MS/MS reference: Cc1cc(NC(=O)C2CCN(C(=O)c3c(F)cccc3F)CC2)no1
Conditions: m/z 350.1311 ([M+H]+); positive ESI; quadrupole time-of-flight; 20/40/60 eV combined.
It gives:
up to 5% at m/z 170.0416.
5 to 30% at m/z 99.0553,113.0200,224.0887,252.0834,350.1312.
over 30% at m/z 141.0152.
